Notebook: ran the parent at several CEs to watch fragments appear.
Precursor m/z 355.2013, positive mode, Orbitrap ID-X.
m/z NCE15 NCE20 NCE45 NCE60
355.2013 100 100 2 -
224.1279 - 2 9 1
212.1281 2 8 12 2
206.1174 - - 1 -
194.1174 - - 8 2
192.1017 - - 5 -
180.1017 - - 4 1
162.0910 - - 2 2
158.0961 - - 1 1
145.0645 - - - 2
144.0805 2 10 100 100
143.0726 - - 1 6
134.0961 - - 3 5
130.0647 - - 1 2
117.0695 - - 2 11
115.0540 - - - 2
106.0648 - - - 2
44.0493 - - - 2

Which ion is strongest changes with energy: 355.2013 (C21H27N2O3+) at the low end, 144.0805 (C10H10N+) at the high end.
1. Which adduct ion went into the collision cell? [M+H]+
2. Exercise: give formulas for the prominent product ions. 212.1281 C11H18NO3+, 144.0805 C10H10N+, 117.0695 C9H9+
3. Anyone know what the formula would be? C21H26N2O3
4. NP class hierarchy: Alkaloids; Tryptophan alkaloids; Yohimbine-like alkaloids
5. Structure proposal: COC(=O)C1C(O)CCC2CN3CCc4c([nH]c5ccccc45)C3CC21
